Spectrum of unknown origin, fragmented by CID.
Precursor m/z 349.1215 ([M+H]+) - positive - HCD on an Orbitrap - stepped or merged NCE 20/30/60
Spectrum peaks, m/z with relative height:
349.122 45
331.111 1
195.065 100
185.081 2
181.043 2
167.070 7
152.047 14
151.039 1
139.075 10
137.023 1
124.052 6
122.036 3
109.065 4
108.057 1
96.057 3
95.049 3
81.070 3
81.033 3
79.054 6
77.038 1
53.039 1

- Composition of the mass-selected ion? C17H21N2O4S+
- Can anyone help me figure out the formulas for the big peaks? 195.065 C10H11O4+, 167.070 C9H11O3+, 152.047 C8H8O3+, 139.075 C8H11O2+, 124.052 C7H8O2+
- Molecular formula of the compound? C17H20N2O4S
- Key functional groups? amide, methoxy, benzene ring, thiazole
- Proposed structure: c1c(C(=O)Nc2nc3c(s2)CCCC3)cc(OC)c(OC)c1OC
